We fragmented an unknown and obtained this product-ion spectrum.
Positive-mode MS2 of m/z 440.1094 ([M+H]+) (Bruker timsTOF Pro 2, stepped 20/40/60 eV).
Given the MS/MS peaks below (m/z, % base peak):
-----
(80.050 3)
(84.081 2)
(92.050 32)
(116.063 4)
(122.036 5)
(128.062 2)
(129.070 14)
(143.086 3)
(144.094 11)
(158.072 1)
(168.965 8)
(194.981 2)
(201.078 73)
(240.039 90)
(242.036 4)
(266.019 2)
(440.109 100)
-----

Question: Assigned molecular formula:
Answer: C21H22BrN5O
Question: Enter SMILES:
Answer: O=C(Nc1ccn(Cc2ccncc2)n1)N1CCC(c2ccccc2Br)CC1
